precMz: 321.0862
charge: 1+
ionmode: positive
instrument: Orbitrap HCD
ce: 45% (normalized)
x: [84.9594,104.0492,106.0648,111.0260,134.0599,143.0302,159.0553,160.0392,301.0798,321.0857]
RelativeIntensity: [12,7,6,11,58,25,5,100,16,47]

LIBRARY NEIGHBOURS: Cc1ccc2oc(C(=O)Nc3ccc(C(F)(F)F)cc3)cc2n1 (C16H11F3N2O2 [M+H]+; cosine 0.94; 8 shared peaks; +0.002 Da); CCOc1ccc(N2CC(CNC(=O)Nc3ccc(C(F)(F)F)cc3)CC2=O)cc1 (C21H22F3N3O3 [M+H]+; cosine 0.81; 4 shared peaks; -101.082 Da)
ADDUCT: [M+H]+
FORMULA: C18H12N2O4
RDBE: 14
SMILES: O=C(OCc1cc(-c2ccco2)on1)c1ccc2ccccc2n1
